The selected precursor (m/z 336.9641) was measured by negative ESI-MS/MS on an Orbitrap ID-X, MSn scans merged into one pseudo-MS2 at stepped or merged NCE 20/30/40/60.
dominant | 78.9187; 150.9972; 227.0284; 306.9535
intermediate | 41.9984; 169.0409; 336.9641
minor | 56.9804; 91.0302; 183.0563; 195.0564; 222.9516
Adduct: [M-H]-
Neutral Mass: 337.9725
Formula: C13H11BrN2O2S
Fragments: 306.9535 C12H8BrN2OS-, 227.0284 C12H7N2OS-, 150.9972 C6H3N2OS-, 78.9187 Br-, 41.9984 CNO-
Groups: amide; benzene ring; thiazole; aryl bromide
Smiles: O=C(Nc1nc2c(s1)COCC2)c1ccccc1Br
